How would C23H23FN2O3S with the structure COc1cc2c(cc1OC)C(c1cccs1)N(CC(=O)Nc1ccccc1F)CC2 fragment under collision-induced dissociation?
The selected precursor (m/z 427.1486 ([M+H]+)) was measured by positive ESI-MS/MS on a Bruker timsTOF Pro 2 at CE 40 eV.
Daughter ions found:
97.0118|100 124.0566|52 [C7H7FN+] 175.0770|54 176.0777|70 190.0874|33 191.0950|54 192.1024|37 [C11H14NO2+] 204.1028|68 225.0921|39 226.0993|33 228.0611|39 247.0797|13 259.0801|48 288.1067|14 330.1389|20 343.1470|26
CCS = 203.7
